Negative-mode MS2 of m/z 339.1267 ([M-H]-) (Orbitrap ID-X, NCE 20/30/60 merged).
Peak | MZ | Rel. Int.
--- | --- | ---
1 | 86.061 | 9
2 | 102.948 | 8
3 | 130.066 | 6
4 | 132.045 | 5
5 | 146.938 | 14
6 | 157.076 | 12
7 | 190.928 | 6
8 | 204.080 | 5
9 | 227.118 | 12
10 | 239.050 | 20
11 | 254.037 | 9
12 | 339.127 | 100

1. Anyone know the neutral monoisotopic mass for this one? 340.1342
2. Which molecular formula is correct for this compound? C20H21ClN2O
3. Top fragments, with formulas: 227.118 C14H15N2O-; 157.076 C10H9N2-; 86.061 C4H8NO-
4. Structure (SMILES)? CC(C)C(=O)NCC(c1ccccc1Cl)c1c[nH]c2ccccc12
